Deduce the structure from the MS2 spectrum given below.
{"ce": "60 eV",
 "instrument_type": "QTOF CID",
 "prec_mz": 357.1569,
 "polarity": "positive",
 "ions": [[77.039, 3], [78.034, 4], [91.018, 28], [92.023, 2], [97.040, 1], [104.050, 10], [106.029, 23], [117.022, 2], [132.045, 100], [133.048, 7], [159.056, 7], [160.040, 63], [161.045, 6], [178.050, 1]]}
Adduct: [M+H]+. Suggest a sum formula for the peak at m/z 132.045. C8H6NO+. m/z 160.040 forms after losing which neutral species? C9H15N3O2. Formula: C18H20N4O4. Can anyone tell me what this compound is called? N-[(3S,4S)-4-[(1-ethyl-1H-pyrazol-4-yl)oxy]oxolan-3-yl]-2-methyl-1,3-benzoxazole-4-carboxamide. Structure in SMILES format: CCn1cc(OC2COCC2NC(=O)c2cccc3oc(C)nc23)cn1.
